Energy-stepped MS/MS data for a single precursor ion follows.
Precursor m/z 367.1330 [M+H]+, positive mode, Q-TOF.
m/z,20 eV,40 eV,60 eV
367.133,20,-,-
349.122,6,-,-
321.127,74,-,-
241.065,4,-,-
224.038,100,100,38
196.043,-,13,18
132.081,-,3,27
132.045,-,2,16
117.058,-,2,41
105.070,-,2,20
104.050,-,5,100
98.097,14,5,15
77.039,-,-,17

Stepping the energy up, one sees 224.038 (C10H10NO3S+) lose its lead to 104.050 (C7H6N+).
1. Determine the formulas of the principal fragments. 321.127 C16H21N2O3S+; 224.038 C10H10NO3S+; 196.043 C9H10NO2S+; 132.081 C9H10N+; 132.045 C8H6NO+; 117.058 C8H7N+; 104.050 C7H6N+; 98.097 C6H12N+
2. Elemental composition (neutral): C17H22N2O5S
3. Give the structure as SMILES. O=C(NC1(C(=O)O)CCCCC1)c1cccc(N2CCCS2(=O)=O)c1
